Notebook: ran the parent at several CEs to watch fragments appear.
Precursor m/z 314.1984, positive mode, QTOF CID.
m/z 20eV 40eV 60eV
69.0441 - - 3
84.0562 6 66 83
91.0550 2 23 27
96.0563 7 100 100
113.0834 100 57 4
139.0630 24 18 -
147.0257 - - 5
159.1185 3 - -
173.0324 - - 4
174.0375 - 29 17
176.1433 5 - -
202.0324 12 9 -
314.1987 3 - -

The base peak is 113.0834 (C4H9N4+) when the collision energy is low and 96.0563 (C4H6N3+) when it is high.
ADDUCT	[M+H]+
FRAGMENTS	139.0630 C5H7N4O+; 113.0834 C4H9N4+; 96.0563 C4H6N3+; 91.0550 C7H7+; 84.0562 C3H6N3+
FORMULA	C17H23N5O
SMILES	C(NC(=O)NCC1(Cc2ccccc2)CCC1)c1ncnn1C
